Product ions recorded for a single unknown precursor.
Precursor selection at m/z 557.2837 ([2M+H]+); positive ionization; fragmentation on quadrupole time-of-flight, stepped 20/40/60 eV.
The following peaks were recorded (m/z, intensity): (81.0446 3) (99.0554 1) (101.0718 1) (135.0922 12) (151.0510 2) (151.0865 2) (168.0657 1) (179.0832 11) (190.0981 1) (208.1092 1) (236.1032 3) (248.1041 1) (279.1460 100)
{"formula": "C13H18N4O3", "smiles": "CN1CN(C(=O)C2CCCOC2c2cn[nH]c2)CC1=O", "name": "3-methyl-1-[(2R,3R)-2-(1H-pyrazol-4-yl)oxane-3-carbonyl]imidazolidin-4-one"}
